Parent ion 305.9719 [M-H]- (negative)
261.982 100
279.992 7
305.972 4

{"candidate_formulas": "C9H7Cl2F4NO2 (+0.6 ppm), C6H12ClFN3O2PS2 (+3.5 ppm), C14H7Cl2NO3 (-3.7 ppm); 28 CHNOPSFCl formulas within 5 ppm", "formula": "C14H7Cl2NO3", "precursor_ion": "C14H6Cl2NO3-", "class": "Oxazoles", "smiles": "O=C(O)c1ccc2nc(-c3cc(Cl)cc(Cl)c3)oc2c1", "name": "Tafamidis", "instrument": "Orbitrap ID-X", "collision_energy": "NCE 30%"}
